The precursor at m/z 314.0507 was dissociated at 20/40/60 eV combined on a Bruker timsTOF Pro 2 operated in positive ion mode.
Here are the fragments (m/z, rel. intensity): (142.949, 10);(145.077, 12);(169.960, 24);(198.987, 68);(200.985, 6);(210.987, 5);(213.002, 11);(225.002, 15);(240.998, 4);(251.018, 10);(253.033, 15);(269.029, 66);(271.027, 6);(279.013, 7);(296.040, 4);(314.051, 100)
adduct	[M+H]+
formula	C12H16BrN3O2
smiles	Cc1nc(N2CCCC(O)(C(N)=O)C2)ccc1Br
